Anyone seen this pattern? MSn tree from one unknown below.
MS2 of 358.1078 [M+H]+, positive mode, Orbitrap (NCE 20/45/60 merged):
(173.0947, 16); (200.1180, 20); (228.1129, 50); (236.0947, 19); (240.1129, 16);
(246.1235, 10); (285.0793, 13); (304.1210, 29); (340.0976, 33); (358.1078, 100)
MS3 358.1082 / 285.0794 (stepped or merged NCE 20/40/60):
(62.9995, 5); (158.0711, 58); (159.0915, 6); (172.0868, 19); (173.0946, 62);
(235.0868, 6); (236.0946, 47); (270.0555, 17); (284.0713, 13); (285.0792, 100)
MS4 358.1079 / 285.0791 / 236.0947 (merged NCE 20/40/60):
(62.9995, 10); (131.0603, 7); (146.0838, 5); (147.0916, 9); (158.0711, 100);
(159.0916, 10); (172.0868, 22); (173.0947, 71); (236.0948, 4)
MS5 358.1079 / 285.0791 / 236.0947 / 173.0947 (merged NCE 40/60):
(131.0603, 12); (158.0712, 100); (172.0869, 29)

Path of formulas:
C16H22Cl2N3O2+, minus ClH8NO gives C16H14ClN2O+
Formula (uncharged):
C16H21Cl2N3O2
Chemotaxonomic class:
Organoheterocyclic compounds > Benzimidazoles
SMILES:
Cn1c(CCCC(=O)O)nc2cc(N(CCCl)CCCl)ccc21
Which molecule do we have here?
Bendamustine
